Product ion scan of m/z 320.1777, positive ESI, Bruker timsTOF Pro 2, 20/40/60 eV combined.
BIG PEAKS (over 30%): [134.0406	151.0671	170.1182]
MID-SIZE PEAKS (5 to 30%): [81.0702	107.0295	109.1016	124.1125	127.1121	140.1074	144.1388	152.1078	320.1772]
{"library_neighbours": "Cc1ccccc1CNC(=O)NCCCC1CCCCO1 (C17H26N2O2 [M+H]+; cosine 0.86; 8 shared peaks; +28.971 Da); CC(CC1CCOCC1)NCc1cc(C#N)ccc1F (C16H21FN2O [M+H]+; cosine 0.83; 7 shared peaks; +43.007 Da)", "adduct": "[M+H]+", "candidate_formulas": "C18H26NO2P (+1.0 ppm), C17H22FN3O2 (+2.6 ppm), C12H22F5N3O (+6.6 ppm); 22 CHNOPSFCl formulas within 10 ppm", "formula": "C17H22FN3O2", "smiles": "N#Cc1ccc(F)c(CNC(=O)NCCCC2CCCCO2)c1", "name": "3-[(5-cyano-2-fluorophenyl)methyl]-1-[3-(oxan-2-yl)propyl]urea"}
